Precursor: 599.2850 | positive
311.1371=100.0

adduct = [2M+Na]+
formula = C16H20N2O3
instrument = Bruker timsTOF Pro 2
collision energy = 40 eV
ccs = 237.7
